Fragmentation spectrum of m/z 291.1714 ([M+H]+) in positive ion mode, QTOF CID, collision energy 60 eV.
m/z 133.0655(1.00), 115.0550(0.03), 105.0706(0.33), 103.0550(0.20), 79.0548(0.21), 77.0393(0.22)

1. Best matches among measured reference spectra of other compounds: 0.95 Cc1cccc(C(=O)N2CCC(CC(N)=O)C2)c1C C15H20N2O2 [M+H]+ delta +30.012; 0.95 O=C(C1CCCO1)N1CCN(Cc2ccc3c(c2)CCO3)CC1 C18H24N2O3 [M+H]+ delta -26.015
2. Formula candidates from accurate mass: C9H22N8OS (+1.4 ppm), C16H22N2O3 (+3.7 ppm), C9H19FN8O2 (+9.0 ppm); 16 CHNOPSFCl formulas within 10 ppm
3. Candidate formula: C16H22N2O3
4. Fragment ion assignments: 133.0655 C9H9O+; 105.0706 C8H9+; 77.0393 C6H5+
5. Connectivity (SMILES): COCC1(C(N)=O)CCCN1Cc1ccc2c(c1)CCO2
